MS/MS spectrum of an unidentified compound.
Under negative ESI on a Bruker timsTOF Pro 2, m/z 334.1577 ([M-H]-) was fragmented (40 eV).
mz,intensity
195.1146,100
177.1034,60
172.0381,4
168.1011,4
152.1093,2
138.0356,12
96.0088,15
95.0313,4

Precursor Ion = C17H21FN3O3-
Formula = C17H22FN3O3
Smiles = NC(=O)CC(NC(=O)c1ccccc1F)C(=O)NC1CCCCC1
